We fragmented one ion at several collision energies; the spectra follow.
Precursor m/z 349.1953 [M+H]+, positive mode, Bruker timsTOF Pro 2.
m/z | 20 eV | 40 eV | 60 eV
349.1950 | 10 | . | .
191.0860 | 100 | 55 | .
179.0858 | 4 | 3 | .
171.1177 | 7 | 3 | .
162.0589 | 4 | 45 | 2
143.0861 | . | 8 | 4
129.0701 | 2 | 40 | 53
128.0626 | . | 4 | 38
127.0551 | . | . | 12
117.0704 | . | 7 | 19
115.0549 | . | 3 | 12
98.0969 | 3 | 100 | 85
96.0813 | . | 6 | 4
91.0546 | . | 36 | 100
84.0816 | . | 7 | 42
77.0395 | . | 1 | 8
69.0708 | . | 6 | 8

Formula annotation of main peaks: 162.0589 C6H12NO2S+, 129.0701 C10H9+, 128.0626 C10H8+, 127.0551 C10H7+, 117.0704 C9H9+, 115.0549 C9H7+, 98.0969 C6H12N+, 91.0546 C7H7+
Which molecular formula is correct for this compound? C19H28N2O2S
What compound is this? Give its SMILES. CC1CCCN(S(=O)(=O)N2CC3CCCCC32c2ccccc2)C1
